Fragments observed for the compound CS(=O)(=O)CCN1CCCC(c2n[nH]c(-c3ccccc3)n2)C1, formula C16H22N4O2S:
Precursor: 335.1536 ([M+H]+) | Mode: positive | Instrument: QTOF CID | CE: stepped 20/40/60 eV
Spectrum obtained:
{172.0877, 27%}(C10H10N3+) {198.1036, 13%}(C12H12N3+) {241.1459, 38%}(C14H17N4+) {255.1611, 5%}(C15H19N4+) {335.1554, 100%}(C16H23N4O2S+)
